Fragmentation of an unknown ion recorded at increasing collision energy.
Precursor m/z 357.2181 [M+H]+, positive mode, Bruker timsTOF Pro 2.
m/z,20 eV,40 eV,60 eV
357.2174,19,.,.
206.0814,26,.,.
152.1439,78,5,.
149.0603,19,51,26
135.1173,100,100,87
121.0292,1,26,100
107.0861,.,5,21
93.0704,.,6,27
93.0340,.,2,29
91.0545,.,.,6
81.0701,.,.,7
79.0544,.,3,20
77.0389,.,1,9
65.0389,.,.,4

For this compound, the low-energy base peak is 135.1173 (C10H15+) and the high-energy base peak is 121.0292 (C7H5O2+).
Identify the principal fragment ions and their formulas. 206.0814 C11H12NO3+; 152.1439 C10H18N+; 149.0603 C9H9O2+; 135.1173 C10H15+; 121.0292 C7H5O2+; 107.0861 C8H11+; 93.0704 C7H9+; 93.0340 C6H5O+
State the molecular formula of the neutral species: C21H28N2O3
Report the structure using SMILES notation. CCOc1ccc(C(=O)NCC(=O)NC23CC4CC(CC(C4)C2)C3)cc1
